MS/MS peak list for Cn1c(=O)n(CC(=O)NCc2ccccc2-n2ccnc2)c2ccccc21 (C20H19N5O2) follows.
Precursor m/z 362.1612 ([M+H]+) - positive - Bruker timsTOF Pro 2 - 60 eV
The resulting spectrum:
161.071 1.00 (C9H9N2O+); 133.076 0.85 (C8H9N2+); 130.066 0.57 (C9H8N+); 156.069 0.43 (C10H8N2+); 157.076 0.33 (C10H9N2+); 103.055 0.31; 92.050 0.31; 116.050 0.07 (C8H6N+); 155.061 0.07 (C10H7N2+); 77.039 0.06 (C6H5+); 117.057 0.04 (C8H7N+); 169.077 0.03; 196.087 0.02 (C12H10N3+); 128.050 0.02 (C9H6N+); 106.066 0.02 (C7H8N+)
